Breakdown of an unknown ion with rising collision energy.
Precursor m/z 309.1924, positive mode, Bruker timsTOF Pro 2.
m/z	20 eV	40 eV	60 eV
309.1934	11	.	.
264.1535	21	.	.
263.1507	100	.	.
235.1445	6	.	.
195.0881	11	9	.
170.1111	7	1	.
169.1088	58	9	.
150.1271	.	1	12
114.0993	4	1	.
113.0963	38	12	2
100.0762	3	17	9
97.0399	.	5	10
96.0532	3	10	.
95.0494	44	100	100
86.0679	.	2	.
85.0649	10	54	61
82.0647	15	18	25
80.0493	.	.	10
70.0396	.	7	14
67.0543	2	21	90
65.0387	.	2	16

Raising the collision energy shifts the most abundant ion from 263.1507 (C13H19N4O2+) to 95.0494 (C6H7O+).
ADDUCT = [M+H]+
FORMULA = C15H24N4O3
SMILES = CCOC1(C(=O)N2CCC(O)(Cn3ccnn3)C2)CCCC1
